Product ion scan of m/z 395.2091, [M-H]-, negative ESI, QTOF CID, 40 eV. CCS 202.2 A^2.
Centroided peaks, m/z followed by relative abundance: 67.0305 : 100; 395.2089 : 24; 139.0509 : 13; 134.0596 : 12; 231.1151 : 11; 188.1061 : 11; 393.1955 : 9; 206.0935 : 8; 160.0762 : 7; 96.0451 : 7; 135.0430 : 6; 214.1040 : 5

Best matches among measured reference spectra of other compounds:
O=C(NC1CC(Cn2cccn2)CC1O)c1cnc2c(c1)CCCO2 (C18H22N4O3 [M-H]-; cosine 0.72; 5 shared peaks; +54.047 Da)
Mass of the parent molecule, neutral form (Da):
396.2161
Determine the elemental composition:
C22H28N4O3
Fragment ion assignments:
139.0509 C6H7N2O2-, 134.0596 C8H8NO-, 67.0305 C3H3N2-
Can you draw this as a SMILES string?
Cc1cccc(C(=O)N2CCCC2C(=O)NC2CC(Cn3cccn3)CC2O)c1
